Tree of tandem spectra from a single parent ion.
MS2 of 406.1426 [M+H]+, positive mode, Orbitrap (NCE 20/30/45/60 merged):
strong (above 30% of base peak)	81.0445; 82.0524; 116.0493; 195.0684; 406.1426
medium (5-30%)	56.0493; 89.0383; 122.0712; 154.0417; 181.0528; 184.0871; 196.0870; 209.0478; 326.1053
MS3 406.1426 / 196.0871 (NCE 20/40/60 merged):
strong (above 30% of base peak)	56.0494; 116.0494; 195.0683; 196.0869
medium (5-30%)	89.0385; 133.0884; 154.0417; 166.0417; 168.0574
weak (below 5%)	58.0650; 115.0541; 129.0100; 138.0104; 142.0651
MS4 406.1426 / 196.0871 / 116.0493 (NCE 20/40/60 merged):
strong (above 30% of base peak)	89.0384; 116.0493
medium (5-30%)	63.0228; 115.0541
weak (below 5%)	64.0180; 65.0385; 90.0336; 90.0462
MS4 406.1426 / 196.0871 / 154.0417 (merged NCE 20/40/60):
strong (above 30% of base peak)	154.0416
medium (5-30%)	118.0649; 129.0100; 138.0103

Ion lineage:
C22H21ClN5O+, minus C10H11ClN2O gives C12H10N3+, minus C4H4N2 gives C8H6N+
Formula: C22H20ClN5O
Class: Diazinanes / Piperazines
Smiles: N#Cc1ccc(Cn2cncc2CN2CCN(c3cccc(Cl)c3)C(=O)C2)cc1
